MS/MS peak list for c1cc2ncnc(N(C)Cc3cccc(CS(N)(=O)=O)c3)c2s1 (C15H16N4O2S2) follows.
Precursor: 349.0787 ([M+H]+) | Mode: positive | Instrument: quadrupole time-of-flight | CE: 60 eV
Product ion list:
  Peak m/z    rel_int
---------------------
    77.040         16
    78.047         43
    91.055         13
   103.055         64
   104.063        100
   120.081         26
   137.017         11
   164.029         83
